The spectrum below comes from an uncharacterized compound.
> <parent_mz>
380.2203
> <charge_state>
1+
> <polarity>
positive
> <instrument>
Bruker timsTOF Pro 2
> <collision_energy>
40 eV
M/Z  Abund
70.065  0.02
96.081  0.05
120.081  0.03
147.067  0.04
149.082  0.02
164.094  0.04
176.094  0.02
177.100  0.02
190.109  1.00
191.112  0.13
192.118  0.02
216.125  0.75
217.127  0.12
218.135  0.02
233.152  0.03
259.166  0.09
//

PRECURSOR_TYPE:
[M+H]+
Monoisotopic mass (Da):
379.2121
Which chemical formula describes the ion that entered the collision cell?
C20H26N7O+
Interpreted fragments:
259.166 C13H19N6+; 216.125 C11H14N5+; 190.109 C9H12N5+; 164.094 C7H10N5+; 147.067 C7H7N4+; 96.081 C6H10N+
Interpret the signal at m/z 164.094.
C7H10N5+
How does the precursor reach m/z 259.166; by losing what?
C7H7NO
Which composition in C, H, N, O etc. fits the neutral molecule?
C20H25N7O
Sum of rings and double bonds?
12
List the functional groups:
amide; tertiary amine; benzene ring; piperazine; pyrazole; pyrimidine
Translate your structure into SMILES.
Cc1nc(N2CCN(C(C)C(=O)Nc3ccccc3)CC2)c2cnn(C)c2n1
